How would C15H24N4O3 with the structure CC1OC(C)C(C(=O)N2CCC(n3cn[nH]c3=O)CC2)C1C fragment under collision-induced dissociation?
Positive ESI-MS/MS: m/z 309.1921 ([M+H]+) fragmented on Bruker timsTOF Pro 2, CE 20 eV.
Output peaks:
tall [above 30% of base peak]: 97.0656,169.1088,291.1823,309.1925 | medium [5-30%]: 123.0811,141.0917,195.0884,265.1672 | short [below 5%]: 95.0863,195.1243
CCS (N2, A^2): 168.1
